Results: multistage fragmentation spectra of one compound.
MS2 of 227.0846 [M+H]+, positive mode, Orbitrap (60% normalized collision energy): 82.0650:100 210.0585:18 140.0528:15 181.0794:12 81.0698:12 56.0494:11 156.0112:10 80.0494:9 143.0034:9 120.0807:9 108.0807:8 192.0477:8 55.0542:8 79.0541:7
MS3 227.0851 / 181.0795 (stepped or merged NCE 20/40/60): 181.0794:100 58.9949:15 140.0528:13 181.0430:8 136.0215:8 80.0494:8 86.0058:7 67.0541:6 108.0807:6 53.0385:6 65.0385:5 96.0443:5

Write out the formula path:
C10H15N2O2S+, minus CH2O2 gives C9H13N2S+
What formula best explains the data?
C10H14N2O2S
Identify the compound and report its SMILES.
O=C(O)c1csc(CC2CCNCC2)n1
